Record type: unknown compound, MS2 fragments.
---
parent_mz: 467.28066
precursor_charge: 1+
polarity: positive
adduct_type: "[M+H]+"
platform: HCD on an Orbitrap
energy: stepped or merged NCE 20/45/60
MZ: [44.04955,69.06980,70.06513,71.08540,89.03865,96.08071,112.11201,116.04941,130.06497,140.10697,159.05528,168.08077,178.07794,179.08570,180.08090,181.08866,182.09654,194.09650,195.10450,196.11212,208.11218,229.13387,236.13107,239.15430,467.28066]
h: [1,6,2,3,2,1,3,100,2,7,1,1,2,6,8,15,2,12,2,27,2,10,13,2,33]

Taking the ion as [M+H]+, the neutral mass is 467.28066 - 1.0073 = 466.2734 Da.
50 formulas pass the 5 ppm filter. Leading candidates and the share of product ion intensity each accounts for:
C30H34N4O +0.3 ppm, 100%
C20H32F2N10O +1.1 ppm, 100%
C27H35FN4O2 -2.2 ppm, 100%
Rather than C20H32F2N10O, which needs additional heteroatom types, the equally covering C30H34N4O is selected (+0.3 ppm, RDBE 16).
Taking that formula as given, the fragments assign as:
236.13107 C16H16N2+, loss of C14H19N2O
229.13387 C14H17N2O+, loss of C16H18N2
196.11212 C14H14N+, loss of C16H21N3O
194.09650 C14H12N+, loss of C16H23N3O
181.08866 C13H11N+, loss of C17H24N3O
180.08090 C13H10N+, loss of C17H25N3O
140.10697 C8H14NO+, loss of C22H21N3
116.04941 C8H6N+, loss of C22H29N3O
69.06980 C5H9+, loss of C25H26N4O
Which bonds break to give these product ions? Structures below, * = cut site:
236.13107 *N1CCN(c2ccccc2-c2ccccc2)CC1
229.13387 *CCCCCC(=O)NCc1ccc(C#N)cc1
116.04941 *Cc1ccc(C#N)cc1
69.06980 *CCCCC*
What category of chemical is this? Piperazines
Compound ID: 4-(1,1'-Biphenyl)-2-yl-N-((4-cyanophenyl)methyl)-1-piperazinehexanamide; molecular formula C30H34N4O; SMILES N#Cc1ccc(CNC(=O)CCCCCN2CCN(c3ccccc3-c3ccccc3)CC2)cc1
